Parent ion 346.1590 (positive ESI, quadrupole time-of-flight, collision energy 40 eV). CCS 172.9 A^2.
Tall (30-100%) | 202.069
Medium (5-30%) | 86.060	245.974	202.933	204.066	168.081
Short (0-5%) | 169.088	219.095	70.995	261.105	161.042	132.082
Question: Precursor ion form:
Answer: [M+H]+
Question: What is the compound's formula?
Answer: C18H23N3O2S
Question: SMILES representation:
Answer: c1cccc(CCc2nc(CNC(=O)CC3COCCN3)cs2)c1
Question: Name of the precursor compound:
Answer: 2-(morpholin-3-yl)-N-{[2-(2-phenylethyl)-1,3-thiazol-4-yl]methyl}acetamide
